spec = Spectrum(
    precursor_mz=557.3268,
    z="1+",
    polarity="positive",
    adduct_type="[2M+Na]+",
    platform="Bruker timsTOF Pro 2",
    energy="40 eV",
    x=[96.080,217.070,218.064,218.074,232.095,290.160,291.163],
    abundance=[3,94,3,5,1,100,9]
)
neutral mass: 267.1695
precursor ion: C24H42N10NaO4+
fragments: 217.070 C8H10N4NaO2+
formula: C12H21N5O2
rdbe: 5
smiles: CCN(CC)C(=O)Nc1c(OC)ncnc1N(C)C
name: 1-[4-(dimethylamino)-6-methoxypyrimidin-5-yl]-3,3-diethylurea
